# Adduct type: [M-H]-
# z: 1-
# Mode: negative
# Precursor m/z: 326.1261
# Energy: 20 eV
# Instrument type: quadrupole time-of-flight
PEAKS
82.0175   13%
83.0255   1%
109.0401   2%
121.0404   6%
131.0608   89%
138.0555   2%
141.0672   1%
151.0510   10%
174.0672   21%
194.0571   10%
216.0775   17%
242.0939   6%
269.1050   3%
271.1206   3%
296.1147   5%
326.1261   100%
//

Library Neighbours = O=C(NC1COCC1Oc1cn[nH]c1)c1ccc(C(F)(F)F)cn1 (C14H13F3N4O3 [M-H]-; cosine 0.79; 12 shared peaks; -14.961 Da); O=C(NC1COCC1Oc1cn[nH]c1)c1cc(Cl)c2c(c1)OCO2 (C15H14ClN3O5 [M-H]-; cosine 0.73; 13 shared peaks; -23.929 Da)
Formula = C16H17N5O3
Rdbe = 11
Name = 5-methyl-N-[(3S,4S)-4-(1H-pyrazol-4-yloxy)oxolan-3-yl]pyrazolo[1,5-a]pyridine-3-carboxamide
Smiles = Cc1ccn2ncc(C(=O)NC3COCC3Oc3cn[nH]c3)c2c1
